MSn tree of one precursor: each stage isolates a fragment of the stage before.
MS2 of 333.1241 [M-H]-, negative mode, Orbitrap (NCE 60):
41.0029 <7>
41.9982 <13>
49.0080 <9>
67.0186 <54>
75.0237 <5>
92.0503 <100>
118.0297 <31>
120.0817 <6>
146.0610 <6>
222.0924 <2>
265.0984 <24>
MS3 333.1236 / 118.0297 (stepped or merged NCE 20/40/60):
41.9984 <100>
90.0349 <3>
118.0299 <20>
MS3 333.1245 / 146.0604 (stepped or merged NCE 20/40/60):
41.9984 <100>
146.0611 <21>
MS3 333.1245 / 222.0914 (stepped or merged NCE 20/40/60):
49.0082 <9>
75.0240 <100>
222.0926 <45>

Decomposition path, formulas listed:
C20H17N2O3-, minus C13H13NO2 gives C7H4NO-
C20H17N2O3-, minus C11H9NO2 gives C9H8NO-
C20H17N2O3-, minus C5H5NO2 gives C15H12NO-
Formula: C20H18N2O3
Smiles: Cc1cc(C)cc(NC(=O)c2ccc(NC(=O)c3ccco3)cc2)c1
